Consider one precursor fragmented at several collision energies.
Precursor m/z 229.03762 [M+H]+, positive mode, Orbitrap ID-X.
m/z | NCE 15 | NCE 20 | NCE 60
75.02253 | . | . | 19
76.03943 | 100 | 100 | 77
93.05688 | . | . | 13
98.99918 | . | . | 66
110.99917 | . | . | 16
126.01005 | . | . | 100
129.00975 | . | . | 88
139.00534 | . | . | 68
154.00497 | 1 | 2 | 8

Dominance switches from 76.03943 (C2H6NO2+) to 126.01005 (C6H5ClN+) across the collision energy range.
formula	C9H9ClN2O3
smiles	O=C(O)CNC(=O)Nc1cccc(Cl)c1
name	2-{[(3-chlorophenyl)carbamoyl]amino}acetic acid
